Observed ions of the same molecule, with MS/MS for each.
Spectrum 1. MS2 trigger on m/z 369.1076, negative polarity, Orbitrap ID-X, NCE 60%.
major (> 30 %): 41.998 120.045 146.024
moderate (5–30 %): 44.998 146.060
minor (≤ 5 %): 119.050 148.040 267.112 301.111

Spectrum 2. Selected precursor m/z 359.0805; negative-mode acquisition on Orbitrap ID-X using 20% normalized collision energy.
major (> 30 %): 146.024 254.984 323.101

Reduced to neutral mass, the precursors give 324.1094 from 369.1076 as [M+HCOO]-; 324.1111 from 359.0805 as [M+Cl]-.
Give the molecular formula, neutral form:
C18H16N2O4
Main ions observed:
from the [M+HCOO]- precursor, 267.112 C16H15N2O2-; 146.060 C9H8NO-; 146.024 C8H4NO2-; 120.045 C7H6NO-; 41.998 CNO-
Elucidated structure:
O=C1c2ccccc2C(O)N1CCN1C(=O)c2ccccc2C1O
